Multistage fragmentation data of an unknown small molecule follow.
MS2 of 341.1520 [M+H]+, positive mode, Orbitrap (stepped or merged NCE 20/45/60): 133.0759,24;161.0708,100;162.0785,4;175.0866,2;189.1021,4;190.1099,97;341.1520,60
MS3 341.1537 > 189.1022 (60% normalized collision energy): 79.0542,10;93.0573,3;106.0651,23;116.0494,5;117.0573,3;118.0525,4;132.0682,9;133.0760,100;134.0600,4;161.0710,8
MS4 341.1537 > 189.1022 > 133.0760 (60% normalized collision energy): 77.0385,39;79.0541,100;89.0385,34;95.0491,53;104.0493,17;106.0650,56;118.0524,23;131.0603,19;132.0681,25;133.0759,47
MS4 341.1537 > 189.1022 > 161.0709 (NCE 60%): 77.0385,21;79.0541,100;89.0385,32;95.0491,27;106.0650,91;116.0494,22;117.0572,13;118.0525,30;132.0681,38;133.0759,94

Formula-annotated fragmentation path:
C16H25N2O4S+ -(C5H12O3S)-> C11H13N2O+ -(C3H4O)-> C8H9N2+
C16H25N2O4S+ -(C5H12O3S)-> C11H13N2O+ -(C2H4)-> C9H9N2O+
Q: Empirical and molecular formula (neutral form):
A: C16H24N2O4S
Q: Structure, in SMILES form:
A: N(c1ccc2c(c1)CCC(=O)N2CC)S(=O)(=O)CCOC(C)C
